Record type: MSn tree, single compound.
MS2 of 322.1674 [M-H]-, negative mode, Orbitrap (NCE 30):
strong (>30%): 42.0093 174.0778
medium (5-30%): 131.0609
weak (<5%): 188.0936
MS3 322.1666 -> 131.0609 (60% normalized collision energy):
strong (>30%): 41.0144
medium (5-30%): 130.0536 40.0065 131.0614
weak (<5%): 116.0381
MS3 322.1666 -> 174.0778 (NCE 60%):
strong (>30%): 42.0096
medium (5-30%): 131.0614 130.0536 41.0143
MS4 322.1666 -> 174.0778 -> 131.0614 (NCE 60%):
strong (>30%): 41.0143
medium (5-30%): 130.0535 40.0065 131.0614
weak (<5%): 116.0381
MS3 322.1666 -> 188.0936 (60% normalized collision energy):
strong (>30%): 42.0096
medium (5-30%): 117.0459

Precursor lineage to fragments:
C18H20N5O- -(C10H12O)-> C8H8N5- -(HN3)-> C8H7N2-
C18H20N5O- -(C9H10O)-> C9H10N5-
1. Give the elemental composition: C18H21N5O
2. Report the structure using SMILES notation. Cc1ccc(-n2nnnc2NCC(O)c2cc(C)cc(C)c2)cc1
